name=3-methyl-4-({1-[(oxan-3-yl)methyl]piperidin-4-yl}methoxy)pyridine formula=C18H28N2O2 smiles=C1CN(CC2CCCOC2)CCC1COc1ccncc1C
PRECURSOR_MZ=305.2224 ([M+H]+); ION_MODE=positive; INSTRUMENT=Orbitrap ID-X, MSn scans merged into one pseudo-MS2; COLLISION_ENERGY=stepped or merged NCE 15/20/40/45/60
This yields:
big peaks, over 30% at m/z 196.1695 [C12H22NO+], 305.2223 [C18H29N2O2+].
mid-size peaks, 5 to 30% at m/z 55.0541 [C4H7+], 69.0697 [C5H9+], 81.0697 [C6H9+], 98.0963 [C6H12N+], 110.0963 [C7H12N+], 218.0966, 219.1494 [C13H19N2O+].
small peaks, up to 5% at m/z 41.0386 [C3H5+], 43.0178 [C2H3O+], 57.0334 [C3H5O+], 79.0541 [C6H7+], 112.1119 [C7H14N+], 217.0888.
